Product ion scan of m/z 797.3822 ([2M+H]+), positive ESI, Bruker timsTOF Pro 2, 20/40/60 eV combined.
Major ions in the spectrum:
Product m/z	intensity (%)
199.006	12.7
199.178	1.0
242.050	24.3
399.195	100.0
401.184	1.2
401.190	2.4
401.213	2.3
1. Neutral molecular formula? C19H30N2O5S
2. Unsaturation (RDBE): 6
3. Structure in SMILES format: CC(C)CN(CC(C)C)C(=O)CN(C)S(=O)(=O)c1ccc2c(c1)OCCO2
